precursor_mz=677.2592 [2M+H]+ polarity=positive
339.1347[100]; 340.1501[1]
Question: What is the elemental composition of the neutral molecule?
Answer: C19H18N2O4
Question: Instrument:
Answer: Bruker timsTOF Pro 2
Question: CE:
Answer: 20 eV
Question: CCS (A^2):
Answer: 285.5
